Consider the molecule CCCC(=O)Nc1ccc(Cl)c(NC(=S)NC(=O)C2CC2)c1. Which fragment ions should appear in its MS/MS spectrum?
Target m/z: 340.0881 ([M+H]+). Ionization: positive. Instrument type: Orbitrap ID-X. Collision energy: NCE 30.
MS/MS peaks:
69.0330 : 27 = C4H5O+; 86.0595 : 40 = C4H8NO+; 143.0368 : 4 = C6H8ClN2+; 184.9931 : 12 = C7H6ClN2S+; 211.0635 : 5 = C10H12ClN2O+; 213.0787 : 21 = C10H14ClN2O+; 238.0741 : 6; 255.0352 : 100 = C11H12ClN2OS+; 272.0620 : 47 = C11H15ClN3OS+
